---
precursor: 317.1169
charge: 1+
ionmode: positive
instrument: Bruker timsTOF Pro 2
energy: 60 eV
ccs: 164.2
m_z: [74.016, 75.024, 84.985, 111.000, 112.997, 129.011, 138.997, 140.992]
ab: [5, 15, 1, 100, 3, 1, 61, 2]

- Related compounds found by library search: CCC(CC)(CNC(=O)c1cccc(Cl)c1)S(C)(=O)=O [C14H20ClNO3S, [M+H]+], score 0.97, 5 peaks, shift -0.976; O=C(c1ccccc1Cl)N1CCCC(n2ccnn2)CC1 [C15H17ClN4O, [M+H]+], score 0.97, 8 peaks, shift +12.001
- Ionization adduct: [M+H]+
- Computed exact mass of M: 316.1091
- Formulas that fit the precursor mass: C16H17ClN4O (+1.7 ppm), C11H17ClF4N4 (+5.8 ppm), C11H17FN6O2S (-6.8 ppm), C17H12N6O (+7.5 ppm); 61 CHNOPSFCl formulas within 10 ppm
- Molecular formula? C16H17ClN4O
- What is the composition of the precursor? C16H18ClN4O+
- Which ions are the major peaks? 111.000 C6H4Cl+; 75.024 C6H3+; 74.016 C6H2+
- Assign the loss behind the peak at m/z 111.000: C10H14N4O
- Putative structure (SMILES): C(=O)(c1ccccc1Cl)N1CCCN(c2cnccn2)CC1
- What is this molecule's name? 1-(2-chlorobenzoyl)-4-(pyrazin-2-yl)-1,4-diazepane
